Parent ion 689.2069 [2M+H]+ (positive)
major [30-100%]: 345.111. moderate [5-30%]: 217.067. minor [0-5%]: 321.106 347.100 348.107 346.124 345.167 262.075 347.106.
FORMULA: C15H18F2N2O3S
INSTRUMENT: Bruker timsTOF Pro 2
COLLISION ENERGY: 40 eV
CCS: 244.2
